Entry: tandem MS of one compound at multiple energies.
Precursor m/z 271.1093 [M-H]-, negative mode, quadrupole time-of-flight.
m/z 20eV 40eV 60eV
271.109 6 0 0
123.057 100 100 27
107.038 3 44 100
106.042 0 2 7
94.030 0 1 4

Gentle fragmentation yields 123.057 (C6H7N2O-) as the main ion, while stronger fragmentation makes 107.038 (C6H5NO-) the main ion.
Formula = C15H16N2O3
Smiles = COc1cccc(CC(=O)NCc2ncccc2O)c1
